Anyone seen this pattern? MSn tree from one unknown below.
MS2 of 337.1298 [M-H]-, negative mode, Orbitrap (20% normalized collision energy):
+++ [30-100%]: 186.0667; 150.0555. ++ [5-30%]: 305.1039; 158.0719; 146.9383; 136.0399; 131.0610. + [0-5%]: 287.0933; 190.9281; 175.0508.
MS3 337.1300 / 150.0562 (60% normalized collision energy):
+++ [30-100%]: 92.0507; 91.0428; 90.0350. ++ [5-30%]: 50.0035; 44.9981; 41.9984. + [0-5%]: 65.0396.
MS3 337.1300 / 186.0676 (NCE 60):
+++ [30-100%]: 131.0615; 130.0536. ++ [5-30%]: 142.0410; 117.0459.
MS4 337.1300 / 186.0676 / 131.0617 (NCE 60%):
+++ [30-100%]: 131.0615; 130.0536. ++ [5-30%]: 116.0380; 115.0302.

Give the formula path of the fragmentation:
C18H17N4O3-, minus C10H9N3O gives C8H8NO2-
C18H17N4O3-, minus C8H9NO2 gives C10H8N3O-, minus C2HNO gives C8H7N2-
- Give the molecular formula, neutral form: C18H18N4O3
- Compound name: methyl 2-({[(1H-benzimidazol-1-ylmethyl)amino]acetyl}amino)benzoate
- Report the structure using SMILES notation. COC(=O)c1ccccc1NC(=O)CNCn1cnc2ccccc21
